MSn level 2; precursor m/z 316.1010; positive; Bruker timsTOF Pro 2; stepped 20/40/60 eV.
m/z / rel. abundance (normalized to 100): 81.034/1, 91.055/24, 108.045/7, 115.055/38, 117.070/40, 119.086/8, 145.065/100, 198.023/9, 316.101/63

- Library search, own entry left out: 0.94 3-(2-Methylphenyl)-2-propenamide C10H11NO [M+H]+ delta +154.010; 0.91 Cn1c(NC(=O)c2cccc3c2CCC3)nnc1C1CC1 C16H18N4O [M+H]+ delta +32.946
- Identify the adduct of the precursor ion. [M+H]+
- Exact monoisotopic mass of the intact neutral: 315.0929
- Composition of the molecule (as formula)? C17H17NO3S
- Ion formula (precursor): C17H18NO3S+
- Compute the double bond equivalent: 10
- Groups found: amide, sulfone, benzene ring
- Predicted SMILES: CS(=O)(=O)c1ccc(NC(=O)c2ccc3c(c2)CCC3)cc1
- Best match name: N-(4-methanesulfonylphenyl)-2,3-dihydro-1H-indene-5-carboxamide
